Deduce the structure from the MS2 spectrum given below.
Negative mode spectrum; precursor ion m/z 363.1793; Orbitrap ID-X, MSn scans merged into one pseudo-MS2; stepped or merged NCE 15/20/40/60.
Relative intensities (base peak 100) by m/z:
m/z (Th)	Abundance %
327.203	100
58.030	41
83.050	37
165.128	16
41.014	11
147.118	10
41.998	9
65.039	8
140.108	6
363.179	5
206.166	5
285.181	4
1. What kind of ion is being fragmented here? [M+Cl]-
2. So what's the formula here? C15H28N4O4
3. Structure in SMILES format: CCC(CC)C(NC(C)=O)C1C(N=C(N)N)CC(C(=O)O)C1O
4. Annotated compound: Peramivir
